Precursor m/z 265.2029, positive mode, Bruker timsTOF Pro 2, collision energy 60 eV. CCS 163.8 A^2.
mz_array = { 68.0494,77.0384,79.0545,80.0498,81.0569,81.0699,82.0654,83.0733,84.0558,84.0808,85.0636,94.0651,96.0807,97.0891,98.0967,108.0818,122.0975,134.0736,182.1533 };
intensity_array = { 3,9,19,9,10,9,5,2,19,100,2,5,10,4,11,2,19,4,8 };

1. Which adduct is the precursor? [M+H]+
2. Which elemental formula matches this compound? C14H24N4O
3. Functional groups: alcohol, tertiary amine, piperidine
4. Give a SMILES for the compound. C=CCCC(O)CN1CCCCC1c1n[nH]c(C)n1
